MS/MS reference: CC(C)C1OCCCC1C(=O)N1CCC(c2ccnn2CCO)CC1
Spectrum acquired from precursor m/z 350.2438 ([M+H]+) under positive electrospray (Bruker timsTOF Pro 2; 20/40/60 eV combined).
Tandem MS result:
**intense [30-100%]** 350.245
**moderate [5-30%]** 109.101; 196.145; 222.124; 332.234
**faint [0-5%]** 67.055; 84.081; 95.061; 127.112; 135.092; 139.087
CCS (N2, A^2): 190.1
